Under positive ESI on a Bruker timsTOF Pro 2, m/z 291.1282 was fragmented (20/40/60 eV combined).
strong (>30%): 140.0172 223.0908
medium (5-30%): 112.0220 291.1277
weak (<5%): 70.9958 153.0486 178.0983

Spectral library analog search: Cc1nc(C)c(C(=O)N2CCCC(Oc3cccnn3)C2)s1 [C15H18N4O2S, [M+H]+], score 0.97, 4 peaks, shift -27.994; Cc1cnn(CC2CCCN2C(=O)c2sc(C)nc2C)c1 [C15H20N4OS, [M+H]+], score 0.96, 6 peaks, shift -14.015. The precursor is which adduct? [M+H]+. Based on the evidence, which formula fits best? C14H18N4OS. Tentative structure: Cc1nc(C)c(C(=O)N2CCCC2Cn2cccn2)s1.
